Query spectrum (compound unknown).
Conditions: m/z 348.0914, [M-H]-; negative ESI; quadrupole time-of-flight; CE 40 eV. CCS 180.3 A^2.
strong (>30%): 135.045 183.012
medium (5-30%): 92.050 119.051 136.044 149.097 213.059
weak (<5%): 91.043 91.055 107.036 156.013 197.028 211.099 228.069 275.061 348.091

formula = C17H19NO5S
smiles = S(=O)(=O)(Nc1cccc(C(=O)O)c1)c1cc(C)c(C)cc1OCC
